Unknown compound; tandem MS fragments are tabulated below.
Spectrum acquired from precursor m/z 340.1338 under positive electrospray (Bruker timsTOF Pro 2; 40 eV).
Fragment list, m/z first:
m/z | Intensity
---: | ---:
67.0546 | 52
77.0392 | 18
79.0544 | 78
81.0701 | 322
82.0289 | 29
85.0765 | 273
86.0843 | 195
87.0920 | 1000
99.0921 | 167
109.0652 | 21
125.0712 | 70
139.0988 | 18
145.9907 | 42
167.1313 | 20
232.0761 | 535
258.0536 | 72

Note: [M+H]+ assumed; M = 340.1338 - 1.0073 = 339.1265 Da.
Of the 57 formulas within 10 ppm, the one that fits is C15H21N3O4S (+3.7 ppm, RDBE 7).
Working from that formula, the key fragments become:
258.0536 C9H12N3O4S+, loss of C6H10
232.0761 C8H14N3O3S+, loss of C7H8O
125.0712 C6H9N2O+, loss of C9H13NO3S
99.0921 C5H11N2+, loss of C10H11NO4S
87.0920 C4H11N2+, loss of C11H11NO4S
86.0843 C4H10N2+, loss of C11H12NO4S
85.0765 C4H9N2+, loss of C11H13NO4S
81.0701 C6H9+, loss of C9H13N3O4S
79.0544 C6H7+, loss of C9H15N3O4S
ID: O=C(CC1C=CCC1)N1CCN(S(=O)(=O)Cc2ccon2)CC1  FORMULA: C15H21N3O4S
